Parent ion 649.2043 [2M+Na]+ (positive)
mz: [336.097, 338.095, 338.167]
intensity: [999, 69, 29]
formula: C11H18F3N3O2S
precursor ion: C22H36F6N6NaO4S2+
instrument: Bruker timsTOF Pro 2
collision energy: 40 eV
ccs: 241.4
